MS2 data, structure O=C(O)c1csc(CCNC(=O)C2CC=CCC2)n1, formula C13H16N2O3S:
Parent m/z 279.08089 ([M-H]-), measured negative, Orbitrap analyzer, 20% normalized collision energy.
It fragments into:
**strong, > 30 %** 127.03360,235.09080
**medium, 5–30 %** 56.98032,148.07680
**weak, ≤ 5 %** 194.06442,279.08070
